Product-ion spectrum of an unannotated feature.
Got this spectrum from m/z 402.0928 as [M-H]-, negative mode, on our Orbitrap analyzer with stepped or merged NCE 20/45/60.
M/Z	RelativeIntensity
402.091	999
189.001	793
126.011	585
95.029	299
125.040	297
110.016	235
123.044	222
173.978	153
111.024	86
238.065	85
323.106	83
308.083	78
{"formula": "C19H18FN3O4S", "smiles": "COc1ccc(-c2ccc(C)c(NS(=O)(=O)c3ccc(OC)c(F)c3)c2)nn1"}
